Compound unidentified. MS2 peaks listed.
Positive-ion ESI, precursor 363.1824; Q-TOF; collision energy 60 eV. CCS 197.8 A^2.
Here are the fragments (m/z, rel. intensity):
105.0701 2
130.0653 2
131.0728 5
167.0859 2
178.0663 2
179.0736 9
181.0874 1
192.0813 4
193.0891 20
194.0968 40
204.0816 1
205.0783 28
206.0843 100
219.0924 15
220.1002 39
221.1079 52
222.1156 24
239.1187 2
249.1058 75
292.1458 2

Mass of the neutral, [M+H]+ basis: 363.1824 - 1.0073 = 362.1751 Da
Within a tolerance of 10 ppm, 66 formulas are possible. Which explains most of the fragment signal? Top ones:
C9H25F2N8O3P -1.1 ppm, 69%
C12H24FN8O2P +2.0 ppm, 59%
C21H22N4O2 +2.3 ppm, 74%
C11H23FN10OS -2.7 ppm, 57%
Fragment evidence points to C21H22N4O2; deviation +2.3 ppm, 13 rings plus double bonds.
Explained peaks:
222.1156 C15H14N2+, loss of C6H9N2O2
221.1079 C15H13N2+, loss of C6H10N2O2
220.1002 C15H12N2+, loss of C6H11N2O2
206.0843 C14H10N2+, loss of C7H13N2O2
205.0783 C14H9N2+, loss of C7H14N2O2
Thus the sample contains 4-[1-(2,5-dimethylphenyl)-1H-1,3-benzodiazole-5-carbonyl]-3-methylpiperazin-2-one (C21H22N4O2), drawn as Cc1ccc(C)c(-n2cnc3cc(C(=O)N4CCNC(=O)C4C)ccc32)c1.
